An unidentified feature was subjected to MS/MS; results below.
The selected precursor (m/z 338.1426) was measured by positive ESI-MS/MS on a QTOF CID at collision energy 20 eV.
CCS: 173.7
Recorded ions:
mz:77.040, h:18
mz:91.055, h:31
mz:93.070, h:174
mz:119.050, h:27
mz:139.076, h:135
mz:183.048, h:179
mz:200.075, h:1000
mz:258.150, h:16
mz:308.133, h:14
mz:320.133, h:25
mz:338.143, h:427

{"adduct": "[M+H]+", "neutral_mass": "337.1348", "precursor_ion": "C17H24NO4S+", "fragments": "200.075 C9H14NO2S+; 183.048 C9H11O2S+; 139.076 C8H11O2+; 93.070 C7H9+; 91.055 C7H7+", "diagnostic_ions": "91.055 = benzyl/tropylium", "formula": "C17H23NO4S", "rdbe": "7", "groups": "amide, benzene ring", "smiles": "CS(=O)(=O)Cc1ccccc1CNC(=O)C1CC12CCOCC2"}
